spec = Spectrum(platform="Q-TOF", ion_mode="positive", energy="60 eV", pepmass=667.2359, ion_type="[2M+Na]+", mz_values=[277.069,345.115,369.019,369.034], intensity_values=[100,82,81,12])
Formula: C15H16F2N4O2
Give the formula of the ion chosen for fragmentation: C30H32F4N8NaO4+
Anyone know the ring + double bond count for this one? 9
